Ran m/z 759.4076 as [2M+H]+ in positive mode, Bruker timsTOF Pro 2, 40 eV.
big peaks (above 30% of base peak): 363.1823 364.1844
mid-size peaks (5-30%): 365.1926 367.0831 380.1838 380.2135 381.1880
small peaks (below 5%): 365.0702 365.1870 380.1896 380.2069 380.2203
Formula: C21H25N5O2
Smiles: CCc1cccc(C)c1NC(=O)CCc1c(C)nc2c(C(N)=O)cnn2c1C
